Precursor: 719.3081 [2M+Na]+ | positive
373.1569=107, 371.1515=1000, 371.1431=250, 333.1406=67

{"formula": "C20H20N4O2", "instrument": "Bruker timsTOF Pro 2", "collision_energy": "20/40/60 eV combined", "ccs": "258.0"}
